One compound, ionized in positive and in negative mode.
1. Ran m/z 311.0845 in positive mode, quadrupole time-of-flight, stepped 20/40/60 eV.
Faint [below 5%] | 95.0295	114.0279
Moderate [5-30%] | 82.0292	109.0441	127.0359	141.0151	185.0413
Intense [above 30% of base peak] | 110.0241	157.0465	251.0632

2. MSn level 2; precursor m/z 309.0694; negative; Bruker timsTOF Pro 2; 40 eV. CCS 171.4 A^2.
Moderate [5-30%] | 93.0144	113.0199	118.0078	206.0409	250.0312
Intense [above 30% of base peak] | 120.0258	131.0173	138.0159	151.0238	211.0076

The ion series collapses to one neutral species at 310.0772 from 311.0845 as [M+H]+; 310.0767 from 309.0694 as [M-H]-.
{"formula": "C14H12F2N2O4", "fragments": "from the [M+H]+ precursor, 251.0632 C12H9F2N2O2+; 157.0465 C8H7F2O+; 127.0359 C7H5F2+; 110.0241 C5H4NO2+; 82.0292 C4H4NO+", "smiles": "COC(=O)C(NC(=O)c1cc(C)no1)c1cc(F)ccc1F"}
